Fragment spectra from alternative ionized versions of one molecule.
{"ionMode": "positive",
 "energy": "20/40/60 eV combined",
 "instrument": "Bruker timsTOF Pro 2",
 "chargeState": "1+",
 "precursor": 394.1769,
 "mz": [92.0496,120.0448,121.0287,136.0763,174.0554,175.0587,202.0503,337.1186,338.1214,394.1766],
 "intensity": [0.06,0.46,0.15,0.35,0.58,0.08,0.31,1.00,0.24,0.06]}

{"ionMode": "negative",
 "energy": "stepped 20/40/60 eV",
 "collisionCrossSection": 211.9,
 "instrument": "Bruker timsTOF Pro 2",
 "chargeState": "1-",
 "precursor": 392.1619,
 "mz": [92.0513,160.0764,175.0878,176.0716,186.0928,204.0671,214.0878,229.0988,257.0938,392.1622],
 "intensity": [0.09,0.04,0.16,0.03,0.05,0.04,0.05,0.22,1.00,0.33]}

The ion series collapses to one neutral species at 393.1696 from 394.1769 as [M+H]+; 393.1692 from 392.1619 as [M-H]-.
Determine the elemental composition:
C22H23N3O4
Peak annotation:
from the [M+H]+ precursor, 337.1186 C19H17N2O4+; 202.0503 C11H8NO3+; 174.0554 C10H8NO2+; 136.0763 C8H10NO+; 120.0448 C7H6NO+
Structure, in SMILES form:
COc1cccc(N2CC(C(=O)Nc3ccc(C(=O)NC4CC4)cc3)CC2=O)c1
